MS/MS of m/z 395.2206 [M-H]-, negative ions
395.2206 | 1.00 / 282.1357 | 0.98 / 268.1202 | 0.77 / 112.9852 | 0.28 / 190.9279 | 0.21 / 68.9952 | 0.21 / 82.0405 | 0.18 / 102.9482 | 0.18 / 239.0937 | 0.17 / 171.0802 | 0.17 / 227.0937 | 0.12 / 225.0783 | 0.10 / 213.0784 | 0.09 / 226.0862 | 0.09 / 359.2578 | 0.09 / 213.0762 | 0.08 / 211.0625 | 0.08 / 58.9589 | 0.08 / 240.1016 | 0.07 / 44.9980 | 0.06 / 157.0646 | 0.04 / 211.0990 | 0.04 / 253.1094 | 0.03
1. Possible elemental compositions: C21H28N6O2 (+1.3 ppm), C20H41ClOS2 (-2.2 ppm), C26H30F2O (+3.5 ppm), C16H28F4N6O (+4.6 ppm); 30 CHNOPSFCl formulas within 5 ppm
2. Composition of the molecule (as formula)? C21H28N6O2
3. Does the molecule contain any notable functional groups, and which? amide, tertiary amine, benzene ring, piperidine, piperazine, pyrimidine
4. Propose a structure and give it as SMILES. CNc1ncnc2cc(C(=O)N3CCN(CC(=O)N4CCCCC4)CC3)ccc12
5. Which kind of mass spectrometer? Orbitrap ID-X, MSn scans merged into one pseudo-MS2
6. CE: merged NCE 20/40/60
